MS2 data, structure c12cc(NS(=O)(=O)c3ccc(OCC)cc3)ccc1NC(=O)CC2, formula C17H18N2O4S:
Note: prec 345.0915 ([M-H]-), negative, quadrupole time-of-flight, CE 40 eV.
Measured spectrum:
108.022 68
156.997 164 "C6H5O3S-"
170.060 33
183.069 27
197.048 126
212.072 257
224.071 94
224.096 35
225.080 356
251.083 276
252.090 1000
315.045 80 "C15H11N2O4S-"
316.051 69 "C15H12N2O4S-"
345.092 81 "C17H17N2O4S-"
Ion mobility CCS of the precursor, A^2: 187.1
